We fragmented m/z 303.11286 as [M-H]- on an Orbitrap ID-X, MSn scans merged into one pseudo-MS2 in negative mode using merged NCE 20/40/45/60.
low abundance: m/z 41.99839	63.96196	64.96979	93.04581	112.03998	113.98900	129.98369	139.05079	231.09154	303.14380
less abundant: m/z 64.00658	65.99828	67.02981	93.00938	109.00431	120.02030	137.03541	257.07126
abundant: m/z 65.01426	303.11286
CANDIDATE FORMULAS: C11H20N4O4S (-1.3 ppm), C12H13FN8O (+1.6 ppm), C9H14F2N8O2 (-2.1 ppm), C11H23ClF2N2OS (+4.5 ppm); 20 CHNOPSFCl formulas within 5 ppm
FORMULA: C11H20N4O4S
FRAGMENTS: 257.07126 C9H13N4O3S-, 65.01426 C3HN2-, 64.00658 C3N2-
SMILES: CCOC(=O)c1cn[nH]c1S(=O)(=O)NCCN(C)CC
